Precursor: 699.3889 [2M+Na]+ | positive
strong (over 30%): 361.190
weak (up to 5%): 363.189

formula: C21H26N2O2
fragments: 361.190 C21H26N2NaO2+
instrument: Bruker timsTOF Pro 2
collision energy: 40 eV
ccs: 257.7
